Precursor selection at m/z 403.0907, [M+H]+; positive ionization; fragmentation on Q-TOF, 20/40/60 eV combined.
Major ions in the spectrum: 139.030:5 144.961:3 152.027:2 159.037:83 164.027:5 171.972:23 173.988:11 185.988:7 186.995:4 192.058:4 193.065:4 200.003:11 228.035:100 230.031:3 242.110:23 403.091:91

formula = C17H18Cl2F2N4O
smiles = Cn1cc(C(=O)NC2CCCN(c3ccc(Cl)cc3Cl)C2)c(C(F)F)n1
